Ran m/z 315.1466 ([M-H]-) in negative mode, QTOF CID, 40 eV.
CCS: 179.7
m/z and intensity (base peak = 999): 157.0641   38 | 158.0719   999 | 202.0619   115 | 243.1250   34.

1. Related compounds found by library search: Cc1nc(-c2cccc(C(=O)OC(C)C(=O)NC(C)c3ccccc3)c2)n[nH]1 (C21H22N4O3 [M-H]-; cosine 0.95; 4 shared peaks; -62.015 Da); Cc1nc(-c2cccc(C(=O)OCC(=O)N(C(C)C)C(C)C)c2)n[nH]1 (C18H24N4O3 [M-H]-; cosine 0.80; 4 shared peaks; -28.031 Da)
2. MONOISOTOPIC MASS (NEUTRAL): 316.1535
3. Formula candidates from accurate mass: C16H20N4O3 (+1.1 ppm), C12H25FO8 (+1.7 ppm), C11H26F2N4S2 (-8.9 ppm), C12H16N10O (+9.6 ppm); 37 CHNOPSFCl formulas within 10 ppm
4. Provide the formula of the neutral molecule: C16H20N4O3
5. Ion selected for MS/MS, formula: C16H19N4O3-
6. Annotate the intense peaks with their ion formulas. 243.1250 C13H15N4O-; 202.0619 C10H8N3O2-; 158.0719 C9H8N3-
7. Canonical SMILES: Cc1nc(-c2cccc(C(=O)OC(C)C(=O)NC(C)C)c2)n[nH]1
8. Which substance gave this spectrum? 1-[(propan-2-yl)carbamoyl]ethyl 3-(5-methyl-1H-1,2,4-triazol-3-yl)benzoate
